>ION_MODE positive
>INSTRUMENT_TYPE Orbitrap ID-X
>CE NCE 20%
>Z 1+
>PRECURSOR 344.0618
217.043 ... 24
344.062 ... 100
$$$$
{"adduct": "[M+H]+", "formula": "C17H14ClN3OS", "groups": "urea, benzene ring, pyridine, thiophene, aryl chloride", "smiles": "O=C(NCc1ccnc(-c2cccs2)c1)Nc1ccccc1Cl"}
